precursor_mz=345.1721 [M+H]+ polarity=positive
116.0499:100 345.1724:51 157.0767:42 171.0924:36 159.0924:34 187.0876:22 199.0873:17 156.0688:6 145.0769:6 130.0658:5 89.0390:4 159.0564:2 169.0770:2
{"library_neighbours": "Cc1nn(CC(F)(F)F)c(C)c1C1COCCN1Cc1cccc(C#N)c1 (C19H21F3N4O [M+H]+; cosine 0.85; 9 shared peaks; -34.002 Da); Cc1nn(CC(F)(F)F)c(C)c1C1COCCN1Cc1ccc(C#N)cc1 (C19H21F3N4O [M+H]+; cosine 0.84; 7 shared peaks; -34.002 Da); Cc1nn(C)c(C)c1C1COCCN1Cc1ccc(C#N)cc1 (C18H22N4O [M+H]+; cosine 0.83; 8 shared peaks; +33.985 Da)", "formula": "C21H20N4O", "smiles": "CN(Cc1ccc(C#N)cc1)C(=O)Cn1c(C2CC2)nc2ccccc21", "instrument": "Bruker timsTOF Pro 2", "collision_energy": "40 eV", "ccs": "188.0"}
